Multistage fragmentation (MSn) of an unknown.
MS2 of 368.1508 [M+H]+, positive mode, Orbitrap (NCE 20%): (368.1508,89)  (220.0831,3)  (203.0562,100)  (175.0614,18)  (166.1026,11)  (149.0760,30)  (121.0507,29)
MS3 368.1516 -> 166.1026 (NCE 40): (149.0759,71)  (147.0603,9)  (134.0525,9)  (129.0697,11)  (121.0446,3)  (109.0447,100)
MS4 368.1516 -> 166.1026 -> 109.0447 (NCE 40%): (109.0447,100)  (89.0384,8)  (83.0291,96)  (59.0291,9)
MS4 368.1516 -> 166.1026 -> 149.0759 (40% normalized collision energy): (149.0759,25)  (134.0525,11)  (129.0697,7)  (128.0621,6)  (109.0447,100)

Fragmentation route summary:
C19H19FN5O2+ -(C9H6N4O2)-> C10H13FN+ -(C3H7N)-> C7H6F+
C19H19FN5O2+ -(C9H6N4O2)-> C10H13FN+ -(H3N)-> C10H10F+
{"formula": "C19H18FN5O2", "smiles": "O=C(CCc1nc(-c2ncccn2)no1)N1CCCC1c1cccc(F)c1"}
